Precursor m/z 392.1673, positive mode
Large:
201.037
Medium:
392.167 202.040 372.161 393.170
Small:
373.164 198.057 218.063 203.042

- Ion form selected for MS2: [M+H]+
- Neutral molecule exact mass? 391.1595
- Formula: C21H23F2NO4
- Label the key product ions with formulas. 372.161 C21H23FNO4+; 201.037 C9H7F2O3+
- RDBE: 10
- Moieties: amide; methoxy; benzene ring
- Write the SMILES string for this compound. COc1ccc(C(=O)NCC2(c3ccccc3)CCOCC2)c(OC(F)F)c1
- Instrument: Bruker timsTOF Pro 2
- Which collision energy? 20 eV
- CCS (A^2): 188.2
